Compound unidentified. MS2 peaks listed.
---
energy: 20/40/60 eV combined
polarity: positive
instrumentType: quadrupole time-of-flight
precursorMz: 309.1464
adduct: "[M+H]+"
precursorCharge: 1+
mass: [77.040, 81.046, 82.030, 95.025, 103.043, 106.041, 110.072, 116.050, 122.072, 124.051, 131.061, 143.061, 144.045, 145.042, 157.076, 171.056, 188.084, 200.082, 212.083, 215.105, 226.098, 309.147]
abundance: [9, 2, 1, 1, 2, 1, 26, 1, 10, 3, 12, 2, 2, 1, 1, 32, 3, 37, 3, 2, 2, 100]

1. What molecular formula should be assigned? C16H16N6O
2. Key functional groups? aniline nitrogen; benzene ring; pyrimidine
3. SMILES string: Cc1nc(C2CN(c3nccc(Oc4ccccc4)n3)C2)n[nH]1
